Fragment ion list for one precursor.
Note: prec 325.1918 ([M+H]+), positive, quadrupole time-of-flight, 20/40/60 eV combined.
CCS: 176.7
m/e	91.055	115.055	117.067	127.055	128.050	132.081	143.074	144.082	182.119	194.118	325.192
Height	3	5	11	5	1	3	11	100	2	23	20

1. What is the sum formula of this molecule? C20H24N2O2
2. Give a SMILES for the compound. Cc1ccc(OCC(O)CNCCc2c[nH]c3ccccc23)cc1
3. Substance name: 1-{[2-(1H-indol-3-yl)ethyl]amino}-3-(4-methylphenoxy)propan-2-ol
